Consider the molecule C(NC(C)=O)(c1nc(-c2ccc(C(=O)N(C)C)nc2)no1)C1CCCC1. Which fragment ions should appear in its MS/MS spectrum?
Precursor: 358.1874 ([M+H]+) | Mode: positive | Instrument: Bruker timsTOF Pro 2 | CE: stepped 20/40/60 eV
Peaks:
96.0814 7
98.0969 12
103.0294 5
121.0403 3
140.1075 3
148.0508 3
174.0548 3
175.0624 3
176.0828 3
215.1293 3
243.1248 3
285.1357 24
303.1459 4
313.1301 3
316.1774 4
358.1883 100
Ion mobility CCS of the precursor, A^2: 196.5
